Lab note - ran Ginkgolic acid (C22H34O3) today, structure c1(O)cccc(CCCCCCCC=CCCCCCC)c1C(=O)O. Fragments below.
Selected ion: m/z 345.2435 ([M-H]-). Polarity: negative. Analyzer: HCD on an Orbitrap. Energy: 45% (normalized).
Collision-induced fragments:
#m/z, INTENSITY
106.042, 0.06
119.050, 0.05
301.252, 1.00
